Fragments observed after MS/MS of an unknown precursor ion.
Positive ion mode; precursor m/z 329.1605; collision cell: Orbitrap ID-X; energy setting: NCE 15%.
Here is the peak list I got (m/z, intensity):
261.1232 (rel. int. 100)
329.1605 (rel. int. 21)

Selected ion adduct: [M+H]+. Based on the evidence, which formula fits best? C17H20N4O3. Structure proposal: COc1ccc(OC)c2c1cc(C(=O)NCCn1ccnc1)n2C.
